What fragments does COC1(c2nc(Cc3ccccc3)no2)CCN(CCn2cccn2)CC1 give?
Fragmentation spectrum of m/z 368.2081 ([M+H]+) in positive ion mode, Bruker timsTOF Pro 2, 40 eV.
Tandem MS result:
91.0554,100%[C7H7+] 108.0818,14%[C7H10N+] 124.0877,24%[C6H10N3+] 126.0921,3%[C7H12NO+] 136.0782,5% 140.1077,9%[C8H14NO+] 185.1084,6%[C12H13N2+] 195.0925,5%[C13H11N2+] 213.1030,27%[C13H13N2O+] 239.1187,3%[C15H15N2O+] 268.1455,14%[C16H18N3O+] 300.1718,85%[C17H22N3O2+]
CCS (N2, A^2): 194.8
